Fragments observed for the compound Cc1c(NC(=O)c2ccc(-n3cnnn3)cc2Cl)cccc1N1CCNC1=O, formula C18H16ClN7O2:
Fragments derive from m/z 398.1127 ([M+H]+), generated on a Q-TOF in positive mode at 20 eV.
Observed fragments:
over 30%	179.001, 192.113, 352.096, 370.107
5 to 30%	153.021, 193.096, 218.093
up to 5%	130.062
CCS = 201.8
